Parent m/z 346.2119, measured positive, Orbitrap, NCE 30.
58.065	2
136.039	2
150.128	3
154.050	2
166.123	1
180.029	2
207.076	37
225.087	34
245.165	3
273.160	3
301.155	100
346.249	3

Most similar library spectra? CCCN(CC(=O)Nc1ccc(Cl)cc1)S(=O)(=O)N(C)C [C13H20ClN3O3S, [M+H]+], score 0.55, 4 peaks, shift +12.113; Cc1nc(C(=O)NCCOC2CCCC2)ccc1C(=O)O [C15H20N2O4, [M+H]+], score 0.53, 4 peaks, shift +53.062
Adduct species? [M+H]+
What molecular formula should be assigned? C19H27N3O3
Which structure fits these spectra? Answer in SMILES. CN(C)C(=O)Cn1cccc(C(=O)N2CCCC(C3CCC3)C2)c1=O
